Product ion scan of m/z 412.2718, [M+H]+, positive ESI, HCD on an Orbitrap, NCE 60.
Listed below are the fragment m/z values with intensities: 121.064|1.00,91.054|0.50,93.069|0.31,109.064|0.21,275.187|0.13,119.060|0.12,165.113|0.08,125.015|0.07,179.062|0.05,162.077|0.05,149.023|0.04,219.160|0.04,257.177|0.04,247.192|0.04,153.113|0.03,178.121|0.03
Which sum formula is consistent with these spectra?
C23H33N5O2
Best-matching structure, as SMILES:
CCCNc1cc(N2CCC(CCC(=O)NCc3ccccc3OC)CC2)ncn1
Name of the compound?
N-[(2-METHOXYPHENYL)METHYL]-3-{1-[6-(PROPYLAMINO)PYRIMIDIN-4-YL]PIPERIDIN-4-YL}PROPANAMIDE
